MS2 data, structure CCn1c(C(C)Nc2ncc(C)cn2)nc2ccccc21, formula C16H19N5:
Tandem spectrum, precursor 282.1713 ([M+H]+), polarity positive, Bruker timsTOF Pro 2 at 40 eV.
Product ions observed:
m/z	145.0767	173.1080	158.0841	92.0504	136.0876	147.0924	119.0611	157.0764	132.0685	131.0610	144.0682
Rel. Int.	100.0	86.4	17.5	9.9	9.5	9.0	8.9	4.9	4.5	3.1	2.9
